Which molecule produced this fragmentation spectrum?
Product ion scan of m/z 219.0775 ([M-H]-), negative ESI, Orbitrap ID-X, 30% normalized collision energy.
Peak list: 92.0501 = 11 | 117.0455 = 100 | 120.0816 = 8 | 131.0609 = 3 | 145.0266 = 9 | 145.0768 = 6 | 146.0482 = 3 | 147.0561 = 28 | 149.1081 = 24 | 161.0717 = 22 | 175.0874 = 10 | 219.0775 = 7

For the [M-H]- case the neutral comes to 219.0775 + 1.0073 = 220.0848 Da.
5 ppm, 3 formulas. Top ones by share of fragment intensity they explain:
C11H12N2O3 -0.1 ppm, 85%
C9H14F2N2S +0.9 ppm, 19%
C6H13ClN6O +3.8 ppm, 5%
The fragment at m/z 147.0561 argues against C9H14F2N2S, since only C11H12N2O3 gives a fit, namely C8H7N2O-.
On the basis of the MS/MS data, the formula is C11H12N2O3 (-0.1 ppm; 7 rings and double bonds).
Major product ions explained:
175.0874 C10H11N2O-, loss of carbon dioxide (CO2)
161.0717 C9H9N2O-, loss of C2H2O2
147.0561 C8H7N2O-, loss of C3H4O2
145.0768 C9H9N2-, loss of C2H2O3
117.0455 C7H5N2-, loss of C4H6O3
Portions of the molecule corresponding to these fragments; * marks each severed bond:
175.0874 *Cn1c(=O)n(CC)c2ccccc21
161.0717 *n1c(=O)n(CC)c2ccccc21
Spectrum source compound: CCn1c(=O)n(CC(=O)O)c2ccccc21, C11H12N2O3.
